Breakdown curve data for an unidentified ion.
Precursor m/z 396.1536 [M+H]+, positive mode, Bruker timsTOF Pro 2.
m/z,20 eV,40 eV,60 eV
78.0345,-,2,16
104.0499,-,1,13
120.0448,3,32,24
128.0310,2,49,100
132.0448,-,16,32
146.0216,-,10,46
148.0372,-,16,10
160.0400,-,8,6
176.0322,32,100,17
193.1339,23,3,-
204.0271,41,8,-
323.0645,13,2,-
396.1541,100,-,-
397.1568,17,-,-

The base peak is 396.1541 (C19H21F3N3O3+) when the collision energy is low and 128.0310 (C6H4F2N+) when it is high.
formula: C19H20F3N3O3
smiles: CCN(CC)C(=O)c1ccc(NC(=O)COc2cccc(C(F)(F)F)n2)cc1
